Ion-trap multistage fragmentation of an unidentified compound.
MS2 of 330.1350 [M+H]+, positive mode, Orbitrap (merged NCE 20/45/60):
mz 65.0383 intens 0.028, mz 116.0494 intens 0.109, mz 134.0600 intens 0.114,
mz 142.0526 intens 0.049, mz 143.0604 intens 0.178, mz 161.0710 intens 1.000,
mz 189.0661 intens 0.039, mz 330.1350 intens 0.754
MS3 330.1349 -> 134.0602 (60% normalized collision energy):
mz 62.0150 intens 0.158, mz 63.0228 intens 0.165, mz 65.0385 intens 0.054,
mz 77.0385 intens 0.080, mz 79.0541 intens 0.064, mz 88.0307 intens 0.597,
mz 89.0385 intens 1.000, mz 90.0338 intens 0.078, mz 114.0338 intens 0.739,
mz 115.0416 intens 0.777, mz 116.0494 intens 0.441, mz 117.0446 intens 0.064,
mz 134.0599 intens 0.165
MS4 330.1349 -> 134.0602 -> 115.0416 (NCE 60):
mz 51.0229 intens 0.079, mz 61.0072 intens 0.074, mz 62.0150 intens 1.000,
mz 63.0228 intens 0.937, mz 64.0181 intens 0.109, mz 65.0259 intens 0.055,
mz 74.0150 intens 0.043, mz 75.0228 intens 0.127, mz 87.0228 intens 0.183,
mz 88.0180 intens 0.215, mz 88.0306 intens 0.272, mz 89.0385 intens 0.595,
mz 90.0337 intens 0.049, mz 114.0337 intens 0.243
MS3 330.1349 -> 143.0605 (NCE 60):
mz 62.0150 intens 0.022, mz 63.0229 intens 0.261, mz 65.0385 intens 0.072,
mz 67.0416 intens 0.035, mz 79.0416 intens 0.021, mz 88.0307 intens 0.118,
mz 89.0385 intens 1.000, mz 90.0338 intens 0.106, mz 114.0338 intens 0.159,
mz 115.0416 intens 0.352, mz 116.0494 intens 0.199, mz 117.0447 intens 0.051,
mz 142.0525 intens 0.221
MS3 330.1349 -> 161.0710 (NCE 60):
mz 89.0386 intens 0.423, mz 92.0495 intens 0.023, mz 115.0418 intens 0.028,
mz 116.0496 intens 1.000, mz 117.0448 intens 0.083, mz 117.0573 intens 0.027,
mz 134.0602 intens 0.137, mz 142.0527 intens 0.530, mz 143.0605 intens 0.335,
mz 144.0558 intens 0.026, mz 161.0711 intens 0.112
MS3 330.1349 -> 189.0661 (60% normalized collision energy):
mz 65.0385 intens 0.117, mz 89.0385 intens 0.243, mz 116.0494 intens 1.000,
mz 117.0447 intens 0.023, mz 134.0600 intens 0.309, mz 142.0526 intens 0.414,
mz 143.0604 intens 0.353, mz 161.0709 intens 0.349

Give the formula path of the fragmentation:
C19H16N5O+ -(C10H9N3O)-> C9H7N2+
- Determine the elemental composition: C19H15N5O
- Structure, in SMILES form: O=C(c1cc(-n2cccc2)ccn1)N1CCn2c1nc1ccccc12
